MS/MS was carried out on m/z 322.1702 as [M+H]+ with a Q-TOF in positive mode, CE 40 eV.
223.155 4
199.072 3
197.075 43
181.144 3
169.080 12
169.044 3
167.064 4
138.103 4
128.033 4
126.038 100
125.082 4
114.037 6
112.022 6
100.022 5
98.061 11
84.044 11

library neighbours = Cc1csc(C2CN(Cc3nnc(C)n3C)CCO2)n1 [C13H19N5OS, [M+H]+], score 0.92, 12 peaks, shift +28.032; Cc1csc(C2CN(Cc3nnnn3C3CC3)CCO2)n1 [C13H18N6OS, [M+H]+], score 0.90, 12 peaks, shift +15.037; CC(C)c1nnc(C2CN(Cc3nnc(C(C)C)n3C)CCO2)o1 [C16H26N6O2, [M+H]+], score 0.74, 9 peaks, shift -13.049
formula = C15H23N5OS
fragments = 197.075 C9H13N2OS+, 169.080 C8H13N2S+, 126.038 C6H8NS+
smiles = Cc1csc(C2CN(Cc3ncnn3CC(C)C)CCO2)n1
name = 2-(4-methyl-1,3-thiazol-2-yl)-4-{[1-(2-methylpropyl)-1H-1,2,4-triazol-5-yl]methyl}morpholine
